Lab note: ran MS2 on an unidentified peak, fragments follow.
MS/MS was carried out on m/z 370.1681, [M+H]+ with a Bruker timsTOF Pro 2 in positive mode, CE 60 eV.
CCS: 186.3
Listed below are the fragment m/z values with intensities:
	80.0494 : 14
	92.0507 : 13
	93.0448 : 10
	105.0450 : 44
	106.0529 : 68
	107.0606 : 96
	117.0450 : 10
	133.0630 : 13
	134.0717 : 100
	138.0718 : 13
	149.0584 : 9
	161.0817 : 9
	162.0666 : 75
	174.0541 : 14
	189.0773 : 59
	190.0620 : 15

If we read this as [M+H]+, the neutral should be 370.1681 - 1.0073 = 369.1608 Da.
Of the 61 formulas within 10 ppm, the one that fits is C19H20FN5O2 (+2.0 ppm, RDBE 12).
Key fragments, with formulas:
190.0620 C9H8N3O2+, loss of C10H13FN2
189.0773 C9H9N4O+, loss of C10H12FNO
162.0666 C8H8N3O+, loss of C11H13FN2O
134.0717 C7H8N3+, loss of C12H13FN2O2
80.0494 C5H6N+, loss of C14H15FN4O2
Our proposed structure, Cc1cc(C(=O)N2CCN(c3ccc(F)cc3)CC2)c2c(=O)[nH]n(C)c2n1, matches the formula C19H20FN5O2.
